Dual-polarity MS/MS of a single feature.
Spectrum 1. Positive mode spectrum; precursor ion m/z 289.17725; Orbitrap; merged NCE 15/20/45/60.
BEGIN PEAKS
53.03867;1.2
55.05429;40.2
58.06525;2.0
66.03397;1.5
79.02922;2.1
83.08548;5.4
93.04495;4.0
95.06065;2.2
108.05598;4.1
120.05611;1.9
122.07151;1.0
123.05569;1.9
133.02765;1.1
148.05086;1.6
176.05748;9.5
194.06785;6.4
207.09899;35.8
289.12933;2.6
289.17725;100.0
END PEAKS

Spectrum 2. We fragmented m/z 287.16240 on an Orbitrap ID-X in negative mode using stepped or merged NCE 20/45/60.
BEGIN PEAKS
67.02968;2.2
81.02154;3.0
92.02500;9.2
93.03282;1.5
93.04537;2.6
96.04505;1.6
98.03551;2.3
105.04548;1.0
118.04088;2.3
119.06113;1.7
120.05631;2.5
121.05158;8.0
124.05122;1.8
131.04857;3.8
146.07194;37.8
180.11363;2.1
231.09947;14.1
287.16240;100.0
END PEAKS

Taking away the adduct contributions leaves 288.1700 from 289.17725 as [M+H]+; 288.1697 from 287.16240 as [M-H]-.
formula	C14H20N6O
fragments	from the [M-H]- precursor, 231.09947 C10H11N6O-, 121.05158 C5H5N4-
smiles	CN(C(=O)c1n[nH]nc1-c1ccnn1C)C1CC(C)(C)C1
